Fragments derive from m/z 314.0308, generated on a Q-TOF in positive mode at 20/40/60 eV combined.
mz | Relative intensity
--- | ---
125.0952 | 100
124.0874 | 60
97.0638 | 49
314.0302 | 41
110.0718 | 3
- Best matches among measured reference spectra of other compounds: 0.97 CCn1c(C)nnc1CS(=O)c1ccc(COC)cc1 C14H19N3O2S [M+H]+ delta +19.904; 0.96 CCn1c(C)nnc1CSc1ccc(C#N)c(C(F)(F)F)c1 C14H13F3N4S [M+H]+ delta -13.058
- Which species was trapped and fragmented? [M+H]+
- Which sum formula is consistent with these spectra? C12H13BrFN3O
- Fragment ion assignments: 124.0874 C6H10N3+
- What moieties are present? benzene ring; aryl fluoride; aryl bromide
- Compound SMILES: CCn1c(C)nnc1COc1cc(F)cc(Br)c1
